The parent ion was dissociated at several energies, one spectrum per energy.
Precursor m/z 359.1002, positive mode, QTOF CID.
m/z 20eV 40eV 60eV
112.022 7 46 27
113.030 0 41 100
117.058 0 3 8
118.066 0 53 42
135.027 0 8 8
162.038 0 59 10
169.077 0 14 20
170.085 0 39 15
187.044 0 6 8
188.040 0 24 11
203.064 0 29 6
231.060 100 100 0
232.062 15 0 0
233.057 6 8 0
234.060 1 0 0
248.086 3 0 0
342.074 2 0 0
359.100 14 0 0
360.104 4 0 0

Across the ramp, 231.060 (C12H11N2OS+) is the base peak at the low end and 113.030 (C5H7NS+) at the high end.
{"adduct": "[M+H]+", "formula": "C17H18N4OS2", "smiles": "Cc1csc(CNc2cccc(C(=O)NC(C)c3nccs3)c2)n1"}
